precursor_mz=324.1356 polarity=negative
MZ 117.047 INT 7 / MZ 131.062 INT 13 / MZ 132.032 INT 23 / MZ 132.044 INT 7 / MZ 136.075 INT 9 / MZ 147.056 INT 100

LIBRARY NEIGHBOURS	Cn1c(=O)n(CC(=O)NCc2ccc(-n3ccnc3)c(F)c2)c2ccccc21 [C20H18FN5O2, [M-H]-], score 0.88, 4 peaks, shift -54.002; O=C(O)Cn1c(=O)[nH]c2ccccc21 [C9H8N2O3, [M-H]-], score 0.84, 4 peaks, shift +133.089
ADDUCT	[M-H]-
CANDIDATE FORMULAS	C18H19N3O3 (+0.7 ppm), C10H23N5O5S (+2.7 ppm), C11H24FN5OS2 (+6.9 ppm), C15H29Cl2NS (+9.5 ppm); 39 CHNOPSFCl formulas within 10 ppm
FORMULA	C18H19N3O3
FRAGMENTS	147.056 C8H7N2O-, 132.032 C7H4N2O-, 131.062 C8H7N2-, 117.047 C7H5N2-
SMILES	c1ccc2c(c1)n(CC(=O)Nc1ccc(CCO)cc1)c(=O)n2C
INSTRUMENT	Bruker timsTOF Pro 2
COLLISION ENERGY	40 eV
CCS	185.3
